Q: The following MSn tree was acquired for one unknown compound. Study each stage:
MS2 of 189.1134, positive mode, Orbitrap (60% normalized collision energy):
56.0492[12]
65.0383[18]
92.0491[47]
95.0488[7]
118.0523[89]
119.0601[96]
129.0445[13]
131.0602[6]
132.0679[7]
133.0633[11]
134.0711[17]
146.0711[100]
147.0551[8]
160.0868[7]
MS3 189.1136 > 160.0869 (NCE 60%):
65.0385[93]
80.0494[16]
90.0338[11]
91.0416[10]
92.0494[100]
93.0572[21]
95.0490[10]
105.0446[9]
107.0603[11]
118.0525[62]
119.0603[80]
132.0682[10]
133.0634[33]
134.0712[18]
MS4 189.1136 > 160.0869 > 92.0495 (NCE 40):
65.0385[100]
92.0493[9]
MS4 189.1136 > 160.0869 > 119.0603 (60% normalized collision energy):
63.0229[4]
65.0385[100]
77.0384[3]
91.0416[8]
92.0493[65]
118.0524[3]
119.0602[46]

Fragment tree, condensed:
C10H13N4+ -(CH3N)-> C9H10N3+ -(C2H3N)-> C7H7N2+
What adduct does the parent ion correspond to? [M+H]+. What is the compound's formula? C10H12N4. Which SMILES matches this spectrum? C1(N)CN(c2nc3ccccc3[nH]2)C1.
